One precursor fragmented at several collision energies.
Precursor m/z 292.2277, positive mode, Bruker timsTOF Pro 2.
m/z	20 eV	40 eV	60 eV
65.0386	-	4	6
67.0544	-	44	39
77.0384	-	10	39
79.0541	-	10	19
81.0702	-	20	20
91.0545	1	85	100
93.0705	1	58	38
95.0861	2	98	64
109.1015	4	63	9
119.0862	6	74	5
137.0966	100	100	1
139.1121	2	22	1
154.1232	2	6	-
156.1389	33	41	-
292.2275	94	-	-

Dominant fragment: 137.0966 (C9H13O+) at low energy, 91.0545 (C7H7+) at high energy.
Adduct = [M+H]+
Formula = C18H29NO2
Name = N-{8-oxaspiro[4.5]decan-1-yl}spiro[2.5]octane-1-carboxamide
Smiles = O=C(NC1CCCC12CCOCC2)C1CC12CCCCC2
